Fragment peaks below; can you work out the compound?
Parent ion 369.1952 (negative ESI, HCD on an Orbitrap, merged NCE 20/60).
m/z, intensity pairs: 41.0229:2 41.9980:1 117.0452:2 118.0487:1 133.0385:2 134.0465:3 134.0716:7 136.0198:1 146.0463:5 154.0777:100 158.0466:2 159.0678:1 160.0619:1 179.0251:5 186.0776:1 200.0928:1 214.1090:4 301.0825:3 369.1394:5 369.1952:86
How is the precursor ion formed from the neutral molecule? [M-H]-. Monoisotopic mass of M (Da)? 370.2030. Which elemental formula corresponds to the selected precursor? C18H22FN8-. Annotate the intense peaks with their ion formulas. 214.1090 C11H12N5-. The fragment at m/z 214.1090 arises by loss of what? C7H10FN3. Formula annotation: C18H23FN8. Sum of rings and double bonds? 11. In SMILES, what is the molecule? CCc1ncnc(N(C)CC2CCN(c3ncnc4nc[nH]c34)CC2)c1F.
